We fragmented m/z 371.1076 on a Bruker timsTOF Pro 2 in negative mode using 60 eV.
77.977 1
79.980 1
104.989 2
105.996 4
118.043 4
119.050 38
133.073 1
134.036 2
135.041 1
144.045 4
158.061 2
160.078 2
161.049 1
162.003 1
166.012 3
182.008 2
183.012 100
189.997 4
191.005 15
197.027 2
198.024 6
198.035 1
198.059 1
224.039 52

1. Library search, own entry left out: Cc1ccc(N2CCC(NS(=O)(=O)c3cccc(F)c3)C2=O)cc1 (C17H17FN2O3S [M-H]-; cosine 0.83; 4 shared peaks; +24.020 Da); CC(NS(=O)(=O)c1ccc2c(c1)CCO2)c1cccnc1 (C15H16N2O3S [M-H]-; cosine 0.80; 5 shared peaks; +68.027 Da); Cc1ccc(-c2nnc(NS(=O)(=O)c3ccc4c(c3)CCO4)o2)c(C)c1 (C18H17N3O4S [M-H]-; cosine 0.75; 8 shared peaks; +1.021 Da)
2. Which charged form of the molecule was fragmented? [M-H]-
3. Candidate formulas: C19H20N2O4S (+1.3 ppm), C13H22F2N2O6S (-4.8 ppm), C15H22FN4O2PS (-9.8 ppm); 127 CHNOPSFCl formulas within 10 ppm
4. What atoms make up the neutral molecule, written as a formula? C19H20N2O4S
5. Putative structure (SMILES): Cc1ccc(N2CCC(NS(=O)(=O)c3ccc4c(c3)CCO4)C2=O)cc1
